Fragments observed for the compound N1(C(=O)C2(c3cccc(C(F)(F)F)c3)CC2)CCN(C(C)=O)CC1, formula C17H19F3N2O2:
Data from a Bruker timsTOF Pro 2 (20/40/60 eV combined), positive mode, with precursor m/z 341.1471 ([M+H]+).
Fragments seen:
115.055:8
116.063:14
145.046:16
159.042:3 "C8H6F3+"
164.044:13
165.052:65 "C10H7F2+"
183.042:4 "C10H6F3+"
185.058:100 "C10H8F3+"
213.053:27 "C11H8F3O+"
299.138:4 "C15H18F3N2O+"
321.142:9 "C17H19F2N2O2+"
341.148:13 "C17H20F3N2O2+"
